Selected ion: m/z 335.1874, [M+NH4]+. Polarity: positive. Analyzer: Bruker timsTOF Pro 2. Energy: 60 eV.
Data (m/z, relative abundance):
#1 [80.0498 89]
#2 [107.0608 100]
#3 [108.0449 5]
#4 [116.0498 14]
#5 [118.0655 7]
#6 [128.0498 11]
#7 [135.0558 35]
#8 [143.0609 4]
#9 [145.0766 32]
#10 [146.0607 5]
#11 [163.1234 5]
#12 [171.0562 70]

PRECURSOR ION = C17H24FN4O2+
FRAGMENTS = 135.0558 C7H7N2O+; 128.0498 C9H6N+; 118.0655 C8H8N+; 116.0498 C8H6N+; 107.0608 C6H7N2+
FORMULA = C17H20FN3O2
GROUPS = amide; benzene ring; pyrazole; aryl fluoride
SMILES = CC(C)c1cc(C(=O)NC2CCOc3ccc(F)cc32)nn1C
NAME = N-(6-fluoro-3,4-dihydro-2H-1-benzopyran-4-yl)-1-methyl-5-(propan-2-yl)-1H-pyrazole-3-carboxamide
